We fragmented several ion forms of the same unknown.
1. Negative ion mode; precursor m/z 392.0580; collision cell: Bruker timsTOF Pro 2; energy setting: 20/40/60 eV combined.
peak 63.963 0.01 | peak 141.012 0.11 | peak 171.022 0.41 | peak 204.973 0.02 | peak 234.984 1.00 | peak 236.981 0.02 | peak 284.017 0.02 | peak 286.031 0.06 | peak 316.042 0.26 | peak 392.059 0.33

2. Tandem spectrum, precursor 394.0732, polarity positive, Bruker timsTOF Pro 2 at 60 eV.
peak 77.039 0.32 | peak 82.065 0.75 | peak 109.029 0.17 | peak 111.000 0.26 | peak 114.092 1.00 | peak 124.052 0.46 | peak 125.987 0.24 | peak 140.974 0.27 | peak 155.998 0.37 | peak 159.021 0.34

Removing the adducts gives 393.0653 from 392.0580 as [M-H]-; 393.0659 from 394.0732 as [M+H]+.
Q: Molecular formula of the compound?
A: C15H20ClNO7S
Q: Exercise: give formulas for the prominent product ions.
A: from the [M-H]- precursor, 316.042 C13H15ClNO4S-; 286.031 C12H13ClNO3S-; 234.984 C8H8ClO4S-; 171.022 C8H8ClO2-; 141.012 C7H6ClO-
Q: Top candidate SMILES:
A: COCC1(C(=O)O)CCCN1S(=O)(=O)c1cc(Cl)c(OC)cc1OC
